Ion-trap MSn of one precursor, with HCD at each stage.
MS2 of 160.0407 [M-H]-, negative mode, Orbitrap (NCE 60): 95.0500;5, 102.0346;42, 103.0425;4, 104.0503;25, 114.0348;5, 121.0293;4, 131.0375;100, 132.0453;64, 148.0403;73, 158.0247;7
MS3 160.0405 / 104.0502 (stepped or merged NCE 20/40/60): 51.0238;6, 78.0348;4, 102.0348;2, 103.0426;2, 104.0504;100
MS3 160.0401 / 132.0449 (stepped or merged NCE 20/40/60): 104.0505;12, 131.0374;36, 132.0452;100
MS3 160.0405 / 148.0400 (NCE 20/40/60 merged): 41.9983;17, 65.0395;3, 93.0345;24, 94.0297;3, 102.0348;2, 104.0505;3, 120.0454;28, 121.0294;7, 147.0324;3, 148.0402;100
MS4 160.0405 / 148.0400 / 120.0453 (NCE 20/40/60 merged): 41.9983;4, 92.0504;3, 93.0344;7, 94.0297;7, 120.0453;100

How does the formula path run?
C9H6NO2-, minus C2O2 gives C7H6N-
C9H6NO2-, minus CO gives C8H6NO-
C9H6NO2-, minus C gives C8H6NO2-, minus CO gives C7H6NO-
- Assigned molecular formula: C9H7NO2
- What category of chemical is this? Indoles and derivatives / Hydroxyindoles
- Origin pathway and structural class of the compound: Alkaloids > Tryptophan alkaloids
- What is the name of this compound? 4-hydroxy-1H-indole-3-carbaldehyde
- Can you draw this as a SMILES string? O=Cc1c[nH]c2cccc(O)c12
